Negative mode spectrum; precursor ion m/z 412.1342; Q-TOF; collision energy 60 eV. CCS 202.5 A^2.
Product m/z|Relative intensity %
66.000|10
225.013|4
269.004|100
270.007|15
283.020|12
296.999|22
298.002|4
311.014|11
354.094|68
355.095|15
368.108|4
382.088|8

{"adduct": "[M-H]-", "candidate_formulas": "C21H23N3O4S (+1.3 ppm), C14H20F5N7S (-1.5 ppm), C19H25FNO6P (+2.7 ppm); 158 CHNOPSFCl formulas within 10 ppm", "formula": "C21H23N3O4S", "fragments": "382.088 C19H16N3O4S-; 368.108 C19H18N3O3S-; 354.094 C18H16N3O3S-; 311.014 C15H7N2O4S-; 283.020 C14H7N2O3S-; 269.004 C13H5N2O3S-; 225.013 C12H5N2OS-", "smiles": "COc1ccc(-c2csc3nc(CC(=O)N4CCCCC4)[nH]c(=O)c23)cc1OC"}
